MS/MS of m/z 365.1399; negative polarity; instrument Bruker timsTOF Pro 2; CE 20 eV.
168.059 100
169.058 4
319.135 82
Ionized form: [M+HCOO]-
Formula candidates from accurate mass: C14H20N6OS (-0.7 ppm), C21H20O3 (+1.4 ppm), C17H16N6O (+9.8 ppm); 44 CHNOPSFCl formulas within 10 ppm
So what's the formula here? C14H20N6OS
Parent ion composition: C15H21N6O3S-
Which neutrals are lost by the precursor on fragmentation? CH2O2 (formic acid from the adduct) to 319.135
Assigned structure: O=C(NCCCn1ccnc1)N1CCN(c2nccs2)CC1
What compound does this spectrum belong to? N-[3-(1H-imidazol-1-yl)propyl]-4-(1,3-thiazol-2-yl)piperazine-1-carboxamide
